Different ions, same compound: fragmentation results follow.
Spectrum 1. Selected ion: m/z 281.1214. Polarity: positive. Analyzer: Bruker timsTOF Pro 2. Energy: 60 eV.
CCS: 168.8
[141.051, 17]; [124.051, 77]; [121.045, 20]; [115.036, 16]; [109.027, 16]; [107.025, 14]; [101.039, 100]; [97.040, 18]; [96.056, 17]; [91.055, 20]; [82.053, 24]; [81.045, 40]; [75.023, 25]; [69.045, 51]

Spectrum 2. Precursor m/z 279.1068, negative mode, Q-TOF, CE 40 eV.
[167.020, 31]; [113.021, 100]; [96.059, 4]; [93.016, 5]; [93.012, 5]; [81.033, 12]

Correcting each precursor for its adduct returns 280.1141 from 281.1214 as [M+H]+; 280.1141 from 279.1068 as [M-H]-.
{"formula": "C13H14F2N4O", "fragments": "from the [M-H]- precursor, 113.021 C6H3F2-", "smiles": "CC(NC(=O)Nc1cnn(C)c1)c1ccc(F)c(F)c1"}
